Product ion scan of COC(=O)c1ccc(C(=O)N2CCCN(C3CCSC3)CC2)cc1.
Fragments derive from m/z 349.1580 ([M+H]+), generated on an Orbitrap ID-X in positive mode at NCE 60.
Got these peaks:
44.9792 / 15 (CHS+), 87.0259 / 100 (C4H7S+), 163.0386 / 50 (C9H7O3+)
